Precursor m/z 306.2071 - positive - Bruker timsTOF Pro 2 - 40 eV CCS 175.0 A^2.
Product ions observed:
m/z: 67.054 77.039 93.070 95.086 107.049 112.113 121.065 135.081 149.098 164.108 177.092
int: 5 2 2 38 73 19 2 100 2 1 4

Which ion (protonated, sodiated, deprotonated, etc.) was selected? [M+H]+
Neutral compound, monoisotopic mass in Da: 305.1991
Formula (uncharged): C18H27NO3
Q: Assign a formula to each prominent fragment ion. 135.081 C9H11O+, 107.049 C7H7O+, 95.086 C7H11+
Substructure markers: 107.049 = hydroxybenzyl; 77.039 = phenyl
Report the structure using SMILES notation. CCOc1ccc(CCC(=O)NCC2CCCC(O)C2)cc1
What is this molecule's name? 3-(4-ethoxyphenyl)-N-[(3-hydroxycyclohexyl)methyl]propanamide
